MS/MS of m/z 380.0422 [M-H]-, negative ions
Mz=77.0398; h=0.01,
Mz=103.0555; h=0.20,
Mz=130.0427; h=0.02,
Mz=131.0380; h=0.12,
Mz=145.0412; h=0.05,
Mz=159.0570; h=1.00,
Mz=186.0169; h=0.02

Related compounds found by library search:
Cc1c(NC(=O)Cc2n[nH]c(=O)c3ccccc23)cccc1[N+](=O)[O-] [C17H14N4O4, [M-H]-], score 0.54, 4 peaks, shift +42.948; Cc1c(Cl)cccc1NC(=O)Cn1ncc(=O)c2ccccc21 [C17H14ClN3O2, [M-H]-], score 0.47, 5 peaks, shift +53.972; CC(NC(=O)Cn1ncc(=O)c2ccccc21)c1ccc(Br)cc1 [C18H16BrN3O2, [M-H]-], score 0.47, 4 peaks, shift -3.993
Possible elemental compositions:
C17H11ClF3N3O2 (+0.8 ppm), C13H13F2NO10 (-3.3 ppm), C8H15Cl2F2N7O4 (-9.4 ppm); 167 CHNOPSFCl formulas within 10 ppm
Identify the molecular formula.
C17H11ClF3N3O2
PRECURSOR_FORMULA:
C17H10ClF3N3O2-
Contained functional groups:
amide; benzene ring; trifluoromethyl; aryl chloride
Structure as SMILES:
O=C(Cn1ncc(=O)c2ccccc21)Nc1c(Cl)cccc1C(F)(F)F
Instrument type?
Bruker timsTOF Pro 2
Energy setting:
40 eV
CCS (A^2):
179.8
